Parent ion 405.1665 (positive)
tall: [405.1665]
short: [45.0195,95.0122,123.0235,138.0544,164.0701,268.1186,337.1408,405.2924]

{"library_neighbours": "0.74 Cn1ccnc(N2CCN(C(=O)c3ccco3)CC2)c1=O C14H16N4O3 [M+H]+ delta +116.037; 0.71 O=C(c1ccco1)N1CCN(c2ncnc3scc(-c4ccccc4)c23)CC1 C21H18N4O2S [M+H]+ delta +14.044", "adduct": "[M+H]+", "candidate_formulas": "C26H22F2O2 (+1.1 ppm), C21H20N6O3 (-1.2 ppm), C21H25F5S (-1.2 ppm), C14H25F4N4O3P (-2.0 ppm), C11H29N6O6PS (-3.6 ppm); 74 CHNOPSFCl formulas within 5 ppm", "formula": "C21H20N6O3", "smiles": "COc1ccc(-n2ncc3c(N4CCN(C(=O)c5ccco5)CC4)ncnc32)cc1", "instrument": "Orbitrap ID-X", "collision_energy": "NCE 20%"}
